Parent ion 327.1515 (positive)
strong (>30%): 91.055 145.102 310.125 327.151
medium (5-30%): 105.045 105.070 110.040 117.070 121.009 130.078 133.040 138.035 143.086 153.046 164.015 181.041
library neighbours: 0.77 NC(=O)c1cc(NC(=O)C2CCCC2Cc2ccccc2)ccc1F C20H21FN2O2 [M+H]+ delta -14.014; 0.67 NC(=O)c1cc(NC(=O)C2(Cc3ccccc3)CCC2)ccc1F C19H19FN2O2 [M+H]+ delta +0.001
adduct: [M+H]+
neutral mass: 326.1431
formula: C19H19FN2O2
precursor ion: C19H20FN2O2+
smiles: NC(=O)c1cc(NC(=O)C(Cc2ccccc2)C2CC2)ccc1F
name: 5-(2-cyclopropyl-3-phenylpropanamido)-2-fluorobenzamide
instrument: Bruker timsTOF Pro 2
collision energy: stepped 20/40/60 eV
ccs: 178.3
